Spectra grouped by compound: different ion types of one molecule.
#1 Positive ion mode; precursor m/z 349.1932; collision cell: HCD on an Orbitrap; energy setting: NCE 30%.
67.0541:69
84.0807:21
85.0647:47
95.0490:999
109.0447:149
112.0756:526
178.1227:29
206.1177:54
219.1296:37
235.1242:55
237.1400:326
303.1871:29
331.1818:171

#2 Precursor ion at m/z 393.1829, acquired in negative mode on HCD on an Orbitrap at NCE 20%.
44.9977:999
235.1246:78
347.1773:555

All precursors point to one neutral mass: 348.1859 from 349.1932 as [M+H]+; 348.1847 from 393.1829 as [M+HCOO]-.
Question: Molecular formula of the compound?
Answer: C19H25FN2O3
Question: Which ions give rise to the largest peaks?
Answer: from the [M+HCOO]- precursor, 347.1773 C19H24FN2O3-
Question: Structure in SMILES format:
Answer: O=C(NCc1ccc(F)cc1)C1CCN(C(=O)C2(O)CCCC2)CC1
